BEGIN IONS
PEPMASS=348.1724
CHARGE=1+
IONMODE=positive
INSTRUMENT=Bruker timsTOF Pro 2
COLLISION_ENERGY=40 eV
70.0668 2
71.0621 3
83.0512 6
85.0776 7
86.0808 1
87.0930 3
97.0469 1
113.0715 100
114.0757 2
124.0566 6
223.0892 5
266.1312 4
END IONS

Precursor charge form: [M+H]+
Candidate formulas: C18H22FN3O3 (+1.7 ppm), C16H19F2N7 (-5.4 ppm), C11H27FN3O6P (+8.6 ppm), C13H20F3N7O (-8.7 ppm), C17H30ClNO2S (-10.0 ppm); 52 CHNOPSFCl formulas within 10 ppm
Formula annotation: C18H22FN3O3
Structure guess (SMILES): Cc1ccc(F)c(NC(=O)C(=O)N2CCN(C(=O)C3CCC3)CC2)c1
Compound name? 2-(4-cyclobutanecarbonylpiperazin-1-yl)-N-(2-fluoro-5-methylphenyl)-2-oxoacetamide
